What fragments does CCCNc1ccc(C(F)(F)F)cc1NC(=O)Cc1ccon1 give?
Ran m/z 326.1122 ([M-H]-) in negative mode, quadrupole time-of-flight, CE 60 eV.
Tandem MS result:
213.064 324 C10H8F3N2-
201.028 570 C8H4F3N2O-
200.021 719 C8H3F3N2O-
198.042 246 C9H5F3N2-
185.033 477 C8H4F3N2-
181.022 999 C8H3F2N2O-
180.014 142 C8H2F2N2O-
174.041 172 C7H5F3N2-
155.043 169 C7H5F2N2-
148.043 193
70.030 185 C3H4NO-
68.015 210 C3H2NO-
CCS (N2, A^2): 183.2
